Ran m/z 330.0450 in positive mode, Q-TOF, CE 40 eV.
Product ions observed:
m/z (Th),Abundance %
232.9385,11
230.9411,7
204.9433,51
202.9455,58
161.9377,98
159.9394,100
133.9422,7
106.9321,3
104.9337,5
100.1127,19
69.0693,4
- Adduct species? [M+H]+
- Proposed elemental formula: C12H16BrN3O3
- Calculated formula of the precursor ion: C12H17BrN3O3+
- SMILES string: CN(C(=O)Cn1cc(Br)c(=O)[nH]c1=O)C1CCCC1
